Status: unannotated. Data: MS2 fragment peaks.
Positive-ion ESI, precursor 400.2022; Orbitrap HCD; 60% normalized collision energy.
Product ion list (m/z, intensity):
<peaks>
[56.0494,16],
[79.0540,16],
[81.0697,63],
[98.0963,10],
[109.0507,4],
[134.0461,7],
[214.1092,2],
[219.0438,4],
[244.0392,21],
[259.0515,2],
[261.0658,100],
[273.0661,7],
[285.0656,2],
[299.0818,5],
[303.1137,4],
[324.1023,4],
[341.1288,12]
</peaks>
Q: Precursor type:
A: [M+H]+
Q: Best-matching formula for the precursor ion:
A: C20H27ClN7+
Q: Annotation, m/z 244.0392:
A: C11H7ClN5+
Q: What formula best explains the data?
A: C20H26ClN7
Q: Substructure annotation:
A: primary amine; aniline nitrogen; benzene ring; imidazole; pyrimidine; aryl chloride
Q: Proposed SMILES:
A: CC(C)n1cnc2c(Nc3cccc(Cl)c3)nc(NC3CCCCC3N)nc21
